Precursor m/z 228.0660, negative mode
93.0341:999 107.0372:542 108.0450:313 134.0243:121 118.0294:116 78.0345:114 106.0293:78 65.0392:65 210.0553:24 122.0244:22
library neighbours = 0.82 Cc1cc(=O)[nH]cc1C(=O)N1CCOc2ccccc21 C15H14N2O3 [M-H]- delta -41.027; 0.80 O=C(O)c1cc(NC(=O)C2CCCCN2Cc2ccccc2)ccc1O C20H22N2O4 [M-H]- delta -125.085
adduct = [M-H]-
formula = C13H11NO3
fragments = 108.0450 C6H6NO-; 107.0372 C6H5NO-; 93.0341 C6H5O-
class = Anilides
groups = amide, phenol, benzene ring
smiles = O=C(Nc1ccc(O)cc1)c1ccccc1O
name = osalmid
instrument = Orbitrap ID-X
collision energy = 60% (normalized)
